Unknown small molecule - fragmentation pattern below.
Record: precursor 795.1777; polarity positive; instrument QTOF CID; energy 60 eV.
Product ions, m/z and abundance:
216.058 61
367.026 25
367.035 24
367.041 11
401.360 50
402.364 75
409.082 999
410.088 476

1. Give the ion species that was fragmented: [2M+Na]+
2. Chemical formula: C19H16ClFN4O2
3. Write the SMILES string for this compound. CC(C)N(C(=O)c1nn(-c2ccc(F)cc2)ccc1=O)c1ccc(Cl)cn1
